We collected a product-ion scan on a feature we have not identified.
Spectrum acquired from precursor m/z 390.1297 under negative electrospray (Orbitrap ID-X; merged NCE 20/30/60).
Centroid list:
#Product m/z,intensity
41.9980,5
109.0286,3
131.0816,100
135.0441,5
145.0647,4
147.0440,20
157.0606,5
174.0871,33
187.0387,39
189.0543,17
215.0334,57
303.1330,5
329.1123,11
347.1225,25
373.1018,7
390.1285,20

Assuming [M-H]-, what neutral mass results? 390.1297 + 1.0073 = 391.1370 Da.
Even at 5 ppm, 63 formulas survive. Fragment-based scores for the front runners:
C10H24F2N7O3PS +0.7 ppm, 89%
C11H18FN9O6 +1.5 ppm, 86%
C18H21N3O7 -2.5 ppm, 100%
C10H23ClFN7O6 -3.2 ppm, 90%
Taking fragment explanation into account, C18H21N3O7 ranks highest (-2.5 ppm; RDBE 10).
Product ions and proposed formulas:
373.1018 C18H17N2O7-, loss of ammonia (H3N)
347.1225 C17H19N2O6-, loss of isocyanic acid (CHNO)
329.1123 C17H17N2O5-, loss of CH3NO2
174.0871 C6H12N3O3-, loss of C12H8O4
135.0441 C8H7O2-, loss of C10H13N3O5
131.0816 C5H11N2O2-, loss of C13H9NO5
41.9980 CNO-, loss of C17H20N2O6; cyanate
Putative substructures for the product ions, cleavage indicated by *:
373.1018 *C(=O)NCCCC(NC(=O)Cc1c(C)c2ccc(O)cc2oc1=O)C(=O)O
347.1225 *NCCCC(NC(=O)Cc1c(C)c2ccc(O)cc2oc1=O)C(=O)O
174.0871 *NC(CCCNC(N)=O)C(=O)O
131.0816 *NCCCC(N*)C(=O)O
Name: EiM07-20341; Formula: C18H21N3O7; SMILES: C(CCC(NC(=O)Cc1c(C)c2ccc(O)cc2oc1=O)C(=O)O)NC(N)=O
